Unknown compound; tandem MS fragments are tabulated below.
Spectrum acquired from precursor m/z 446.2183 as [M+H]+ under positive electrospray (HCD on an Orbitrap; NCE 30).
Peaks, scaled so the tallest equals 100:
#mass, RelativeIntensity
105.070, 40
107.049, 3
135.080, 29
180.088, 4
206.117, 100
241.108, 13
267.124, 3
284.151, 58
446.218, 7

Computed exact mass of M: 445.2114. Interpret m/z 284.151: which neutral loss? C10H10O2. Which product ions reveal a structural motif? 107.049 = hydroxybenzyl. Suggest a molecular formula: C25H27N5O3. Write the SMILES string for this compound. C(c1ccccc1C)n1cnc2c(cnn2CCNC(=O)Cc2ccc(OCC)cc2)c1=O.
